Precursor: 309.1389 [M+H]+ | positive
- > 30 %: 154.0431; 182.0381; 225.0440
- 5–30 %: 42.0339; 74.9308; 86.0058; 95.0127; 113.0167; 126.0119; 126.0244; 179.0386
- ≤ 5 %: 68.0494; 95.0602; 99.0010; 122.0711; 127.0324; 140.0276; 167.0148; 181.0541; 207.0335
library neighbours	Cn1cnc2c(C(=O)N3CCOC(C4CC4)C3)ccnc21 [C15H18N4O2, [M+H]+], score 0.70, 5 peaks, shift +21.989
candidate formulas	C12H14F2N8 (+2.2 ppm), C8H19F3N4O5 (+2.8 ppm), C13H25ClN2O2S (-2.9 ppm), C14H20N4O2S (+3.0 ppm), C13H22ClF5 (-4.5 ppm); 17 CHNOPSFCl formulas within 5 ppm
formula	C14H20N4O2S
fragments	225.0440 C8H9N4O2S+, 207.0335 C8H7N4OS+, 181.0541 C7H9N4S+, 179.0386 C7H7N4S+
groups	thioether; imidazole; pyrimidine
smiles	n1c2n(c3c(=O)n(CCCCCC)c(=O)n(C)c13)CCS2
instrument	Orbitrap ID-X
collision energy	60% (normalized)
